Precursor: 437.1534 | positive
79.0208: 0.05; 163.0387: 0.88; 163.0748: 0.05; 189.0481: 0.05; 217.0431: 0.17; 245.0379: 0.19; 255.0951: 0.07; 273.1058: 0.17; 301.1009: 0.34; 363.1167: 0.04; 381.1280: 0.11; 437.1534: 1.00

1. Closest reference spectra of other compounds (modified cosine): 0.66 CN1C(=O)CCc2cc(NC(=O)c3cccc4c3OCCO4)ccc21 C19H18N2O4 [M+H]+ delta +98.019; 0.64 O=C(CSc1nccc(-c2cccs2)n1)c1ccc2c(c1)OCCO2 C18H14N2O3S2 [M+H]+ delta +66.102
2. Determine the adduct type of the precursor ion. [M+H]+
3. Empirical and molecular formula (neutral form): C24H24N2O4S
4. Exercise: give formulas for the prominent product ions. 381.1280 C21H21N2O3S+, 363.1167 C21H19N2O2S+, 273.1058 C15H17N2OS+, 255.0951 C15H15N2S+, 245.0379 C12H9N2O2S+, 217.0431 C11H9N2OS+, 189.0481 C10H9N2S+, 163.0387 C9H7O3+
5. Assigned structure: CCc1c2c(nc3sc(C(=O)c4ccc5c(c4)OCCO5)c(N)c13)CC(C)(C)CC2=O
6. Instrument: Orbitrap ID-X
7. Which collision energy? stepped or merged NCE 20/60
